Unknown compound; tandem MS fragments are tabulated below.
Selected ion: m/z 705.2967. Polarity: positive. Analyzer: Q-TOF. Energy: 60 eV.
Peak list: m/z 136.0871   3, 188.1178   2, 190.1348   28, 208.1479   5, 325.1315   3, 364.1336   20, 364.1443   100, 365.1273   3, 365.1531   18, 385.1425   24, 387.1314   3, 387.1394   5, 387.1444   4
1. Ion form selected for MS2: [2M+Na]+
2. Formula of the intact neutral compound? C19H20FN3O2
3. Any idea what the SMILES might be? Cc1c(NC(=O)c2ccc(N3CCCC3)c(F)c2)cccc1C(N)=O
